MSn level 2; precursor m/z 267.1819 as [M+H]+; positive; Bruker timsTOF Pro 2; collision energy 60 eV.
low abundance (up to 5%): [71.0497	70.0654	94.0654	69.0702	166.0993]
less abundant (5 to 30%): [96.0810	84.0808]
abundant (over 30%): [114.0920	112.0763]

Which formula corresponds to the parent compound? C13H22N4O2
Structure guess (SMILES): OC1CCN(Cc2nnc(N3CCCCC3)o2)CC1
What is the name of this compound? 1-{[5-(piperidin-1-yl)-1,3,4-oxadiazol-2-yl]methyl}piperidin-4-ol
